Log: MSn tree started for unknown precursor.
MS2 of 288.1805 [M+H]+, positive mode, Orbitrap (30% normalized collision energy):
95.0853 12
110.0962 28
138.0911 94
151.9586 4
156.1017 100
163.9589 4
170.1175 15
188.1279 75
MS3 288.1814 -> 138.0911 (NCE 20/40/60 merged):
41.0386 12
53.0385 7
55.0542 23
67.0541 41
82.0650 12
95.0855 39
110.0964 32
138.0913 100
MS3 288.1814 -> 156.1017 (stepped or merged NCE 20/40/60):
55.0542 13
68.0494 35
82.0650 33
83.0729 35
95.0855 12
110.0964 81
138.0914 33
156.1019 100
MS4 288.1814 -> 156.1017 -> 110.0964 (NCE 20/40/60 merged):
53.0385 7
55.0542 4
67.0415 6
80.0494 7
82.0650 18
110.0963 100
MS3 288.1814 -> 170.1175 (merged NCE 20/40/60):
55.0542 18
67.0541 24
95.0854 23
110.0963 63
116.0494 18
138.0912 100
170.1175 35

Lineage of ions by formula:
C14H26NO5+ -(C6H14O4)-> C8H12NO+
C14H26NO5+ -(C6H12O3)-> C8H14NO2+ -(CH2O2)-> C7H12N+
C14H26NO5+ -(C5H10O3)-> C9H16NO2+
Formula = C14H25NO5
Smiles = C1(C(OC)C(C)C(=O)O)CCCN1C(=O)OC(C)(C)C
